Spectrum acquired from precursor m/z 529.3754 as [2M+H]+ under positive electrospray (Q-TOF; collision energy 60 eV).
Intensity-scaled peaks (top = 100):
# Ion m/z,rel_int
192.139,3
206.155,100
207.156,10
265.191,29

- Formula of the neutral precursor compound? C15H24N2O2
- In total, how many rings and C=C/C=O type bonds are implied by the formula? 5
- Structural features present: amide
- SMILES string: C12CC3CC(NC(C)=O)(C1)CC(C(=O)N(C)C)(C3)C2
